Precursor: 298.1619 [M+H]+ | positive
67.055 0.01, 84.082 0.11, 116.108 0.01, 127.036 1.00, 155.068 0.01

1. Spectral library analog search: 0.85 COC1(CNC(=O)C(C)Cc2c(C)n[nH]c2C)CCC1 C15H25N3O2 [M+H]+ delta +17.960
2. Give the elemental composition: C16H21F2NO2
3. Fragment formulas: 127.036 C7H5F2+; 84.082 C5H10N+
4. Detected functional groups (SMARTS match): amide; methoxy; benzene ring; aryl fluoride
5. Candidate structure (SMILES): COCC1CCC1NC(=O)CCCc1cc(F)ccc1F
6. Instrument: Bruker timsTOF Pro 2
7. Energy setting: 40 eV
8. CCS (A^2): 164.4
